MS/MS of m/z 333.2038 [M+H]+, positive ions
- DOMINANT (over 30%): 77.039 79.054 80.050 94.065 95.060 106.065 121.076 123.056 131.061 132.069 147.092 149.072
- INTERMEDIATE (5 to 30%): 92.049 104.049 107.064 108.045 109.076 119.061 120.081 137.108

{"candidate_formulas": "C8H26ClFN10O (+0.5 ppm), C16H24N6O2 (+1.4 ppm), C16H29FN2O2S (+9.5 ppm); 26 CHNOPSFCl formulas within 10 ppm", "formula": "C16H24N6O2", "groups": "amide, pyrazole", "smiles": "CCc1nc(C(C)NC(=O)c2cn(C)nc2C2CCOCC2)n[nH]1", "instrument": "Bruker timsTOF Pro 2", "collision_energy": "60 eV", "ccs": "184.0"}
